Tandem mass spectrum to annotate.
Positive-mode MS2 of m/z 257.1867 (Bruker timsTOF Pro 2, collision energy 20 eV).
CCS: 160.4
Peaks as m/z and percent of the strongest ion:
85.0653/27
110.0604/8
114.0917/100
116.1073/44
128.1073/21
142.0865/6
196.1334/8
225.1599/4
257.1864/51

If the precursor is [M+H]+, then M = 257.1867 - 1.0073 = 256.1794 Da.
Candidates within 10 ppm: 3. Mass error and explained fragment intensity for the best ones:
C13H24N2O3 +2.9 ppm, 100%
C11H21FN6 -6.8 ppm, 0%
C13H24F4 -7.8 ppm, 0%
Unlike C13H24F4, C13H24N2O3 can explain m/z 114.0917, namely as C6H12NO+.
Final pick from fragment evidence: C13H24N2O3, at +2.9 ppm, RDBE 3.
Assigned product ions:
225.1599 C12H21N2O2+, loss of methanol (CH4O)
196.1334 C11H18NO2+, loss of C2H7NO
142.0865 C7H12NO2+, loss of C6H13NO
128.1073 C7H14NO+, loss of C6H11NO2
116.1073 C6H14NO+, loss of C7H11NO2
114.0917 C6H12NO+, loss of C7H13NO2
110.0604 C6H8NO+, loss of C7H17NO2
85.0653 C5H9O+, loss of C8H16N2O2
These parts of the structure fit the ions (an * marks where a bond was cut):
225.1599 *C1(C(=O)N2CCOC(CC)C2)CCNCC1
110.0604 *C(=O)C1(*)CCNCC1
Final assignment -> 2-ethyl-4-(4-methoxypiperidine-4-carbonyl)morpholine, C13H24N2O3, CCC1CN(C(=O)C2(OC)CCNCC2)CCO1
